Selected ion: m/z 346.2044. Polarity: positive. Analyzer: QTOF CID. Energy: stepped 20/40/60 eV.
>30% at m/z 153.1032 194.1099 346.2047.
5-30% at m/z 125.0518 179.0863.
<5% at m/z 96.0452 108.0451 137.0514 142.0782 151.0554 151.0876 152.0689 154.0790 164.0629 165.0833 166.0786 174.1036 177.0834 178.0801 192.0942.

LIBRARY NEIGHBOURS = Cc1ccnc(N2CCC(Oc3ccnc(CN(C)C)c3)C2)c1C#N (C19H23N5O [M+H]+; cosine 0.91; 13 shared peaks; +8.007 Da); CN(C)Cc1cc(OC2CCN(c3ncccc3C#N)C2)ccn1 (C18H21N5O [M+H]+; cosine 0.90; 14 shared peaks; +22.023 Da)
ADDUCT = [M+H]+
FORMULA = C18H24FN5O
FRAGMENTS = 194.1099 C10H13FN3+, 177.0834 C10H10FN2+, 153.1032 C8H13N2O+, 125.0518 C6H6FN2+, 96.0452 C5H6NO+
GROUPS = tertiary amine; pyridine; pyrrolidine; pyrimidine; aryl fluoride
SMILES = CCc1ncnc(N2CCC(Oc3ccnc(CN(C)C)c3)C2)c1F
